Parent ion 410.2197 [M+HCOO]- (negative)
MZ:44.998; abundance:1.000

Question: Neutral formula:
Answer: C21H27N5O
Question: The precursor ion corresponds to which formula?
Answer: C22H28N5O3-
Question: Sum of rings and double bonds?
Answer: 11
Question: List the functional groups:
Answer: urea, benzene ring, piperazine
Question: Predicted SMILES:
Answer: C=CCCC(NC(=O)N1CCN(c2nccnc2C)CC1)c1ccccc1
Question: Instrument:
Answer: Orbitrap ID-X
Question: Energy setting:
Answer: 60% (normalized)
